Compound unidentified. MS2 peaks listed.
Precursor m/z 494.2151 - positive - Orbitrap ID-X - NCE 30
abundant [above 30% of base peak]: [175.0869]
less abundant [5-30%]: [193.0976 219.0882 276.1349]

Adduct [M+H]+ -> M = 494.2151 - 1.0073 = 493.2078 Da
Neutral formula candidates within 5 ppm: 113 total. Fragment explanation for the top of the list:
C21H36FN3O5S2 -0.4 ppm, 100%
C24H27N7O5 +0.9 ppm, 100%
C20H32FN3O10 +1.3 ppm, 100%
C21H28FN7O6 -1.4 ppm, 100%
Tied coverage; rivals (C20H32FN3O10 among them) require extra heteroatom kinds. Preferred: C24H27N7O5, +0.9 ppm, RDBE 15.
The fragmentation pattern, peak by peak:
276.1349 C14H18N3O3+, loss of C10H10N4O2
219.0882 C10H11N4O2+, loss of C14H17N3O3
193.0976 C10H13N2O2+, loss of C14H15N5O3
175.0869 C10H11N2O+, loss of C14H17N5O4
Verdict: FGFR4-IN-1, formula C24H27N7O5, SMILES N(CCOC)c1cc(NC(=O)N2CCCc3cc(CN4CCOCC4=O)c(C=O)nc32)ncc1C#N.
